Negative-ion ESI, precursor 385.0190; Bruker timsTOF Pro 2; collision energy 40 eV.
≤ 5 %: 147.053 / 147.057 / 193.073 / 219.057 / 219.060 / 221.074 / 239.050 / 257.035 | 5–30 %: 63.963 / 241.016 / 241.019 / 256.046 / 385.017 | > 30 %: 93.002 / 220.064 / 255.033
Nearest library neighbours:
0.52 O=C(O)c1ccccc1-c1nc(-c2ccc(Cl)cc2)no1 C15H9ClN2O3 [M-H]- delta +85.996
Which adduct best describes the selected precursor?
[M-H]-
Candidate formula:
C16H16Cl2N2O3S
Any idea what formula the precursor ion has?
C16H15Cl2N2O3S-
What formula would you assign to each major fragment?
255.033 C14H8ClN2O-, 239.050 C10H11N2O3S-, 220.064 C14H8N2O-, 93.002 C2H5O2S-, 63.963 O2S-
Any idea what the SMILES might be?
CCS(=O)(=O)Nc1ccc(NC(=O)c2c(Cl)cccc2Cl)cc1C
